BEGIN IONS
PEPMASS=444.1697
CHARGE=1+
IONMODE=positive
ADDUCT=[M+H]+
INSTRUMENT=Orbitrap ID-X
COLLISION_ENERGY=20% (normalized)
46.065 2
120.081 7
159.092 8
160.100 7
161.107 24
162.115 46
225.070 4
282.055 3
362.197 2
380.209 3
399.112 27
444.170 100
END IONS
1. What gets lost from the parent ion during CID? C2H7N (dimethylamine or ethylamine) to 399.112
2. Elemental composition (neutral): C21H25N5O4S
3. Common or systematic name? N,N-DIMETHYL-5-{5-METHYL-4-[(4-PHENYLPIPERAZIN-1-YL)SULFONYL]FURAN-2-YL}-1H-PYRAZOLE-4-CARBOXAMIDE
4. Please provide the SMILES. Cc1oc(-c2[nH]ncc2C(=O)N(C)C)cc1S(=O)(=O)N1CCN(c2ccccc2)CC1
